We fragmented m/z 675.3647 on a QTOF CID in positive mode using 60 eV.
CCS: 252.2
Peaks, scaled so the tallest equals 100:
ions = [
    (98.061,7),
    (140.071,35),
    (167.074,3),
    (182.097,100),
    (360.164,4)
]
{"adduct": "[2M+H]+", "formula": "C20H23N3O2", "smiles": "CC(NC(=O)CCN1CCCC1=O)c1ccc(-c2cccnc2)cc1"}
